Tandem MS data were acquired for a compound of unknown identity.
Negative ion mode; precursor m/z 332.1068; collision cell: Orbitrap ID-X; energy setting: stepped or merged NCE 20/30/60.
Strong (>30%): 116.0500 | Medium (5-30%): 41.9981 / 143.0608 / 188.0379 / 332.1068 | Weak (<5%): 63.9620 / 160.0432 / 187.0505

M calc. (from [M-H]-): 332.1068 + 1.0073 = 333.1141 Da
Taking C16H19N3O3S from the 35 candidates at 5 ppm (-1.9 ppm error, RDBE 9).
Diagnostic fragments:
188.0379 C7H10NO3S-, loss of C9H8N2
143.0608 C9H7N2-, loss of C7H11NO3S
41.9981 CNO-, loss of C15H18N2O2S; cyanate
Fragment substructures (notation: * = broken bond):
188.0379 *C(=O)NCC1CCCS(=O)(=O)C1
143.0608 *c1ccnn1-c1ccccc1
Pretty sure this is O=C(NCC1CCCS(=O)(=O)C1)c1ccnn1-c1ccccc1 - formula checks out as C16H19N3O3S.
